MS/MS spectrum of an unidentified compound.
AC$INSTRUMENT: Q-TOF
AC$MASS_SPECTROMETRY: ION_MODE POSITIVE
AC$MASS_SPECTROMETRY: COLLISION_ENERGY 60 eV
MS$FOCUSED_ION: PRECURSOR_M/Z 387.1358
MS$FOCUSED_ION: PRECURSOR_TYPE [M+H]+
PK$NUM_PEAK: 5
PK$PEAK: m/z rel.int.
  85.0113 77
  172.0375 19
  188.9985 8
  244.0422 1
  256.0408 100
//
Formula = C18H21F3N2O2S
Smiles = COC1CC(CO)N(Cc2sc(-c3ccc(C(F)(F)F)cc3)nc2C)C1
Name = [(2S,4S)-4-methoxy-1-({4-methyl-2-[4-(trifluoromethyl)phenyl]-1,3-thiazol-5-yl}methyl)pyrrolidin-2-yl]methanol
